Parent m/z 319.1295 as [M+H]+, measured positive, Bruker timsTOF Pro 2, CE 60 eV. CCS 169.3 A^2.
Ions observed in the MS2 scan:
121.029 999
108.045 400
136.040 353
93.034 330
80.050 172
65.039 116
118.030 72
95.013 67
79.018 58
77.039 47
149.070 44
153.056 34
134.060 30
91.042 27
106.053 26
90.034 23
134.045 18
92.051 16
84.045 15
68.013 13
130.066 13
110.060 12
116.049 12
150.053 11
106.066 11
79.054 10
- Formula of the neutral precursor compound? C16H18N2O5
- Canonical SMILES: COC(=O)c1cc(CN(C)C(=O)c2ccc(O)nc2C)oc1C
- What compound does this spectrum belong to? methyl 5-{[1-(6-hydroxy-2-methylpyridin-3-yl)-N-methylformamido]methyl}-2-methylfuran-3-carboxylate
